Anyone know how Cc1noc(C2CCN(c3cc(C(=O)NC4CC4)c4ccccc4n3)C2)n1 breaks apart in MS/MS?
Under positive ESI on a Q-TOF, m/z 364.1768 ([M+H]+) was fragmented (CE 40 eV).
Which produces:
strong (>30%): 223.087 [C14H11N2O+]
medium (5-30%): 195.092 [C13H11N2+] 196.099 [C13H12N2+] 239.108 251.084 252.150 [C16H18N3+] 253.137 [C16H17N2O+] 280.144 [C17H18N3O+] 364.178 [C20H22N5O2+]
weak (<5%): 212.119 [C13H14N3+] 225.140 240.114 [C14H14N3O+] 268.145 [C16H18N3O+] 306.125 307.122 [C17H15N4O2+] 308.140
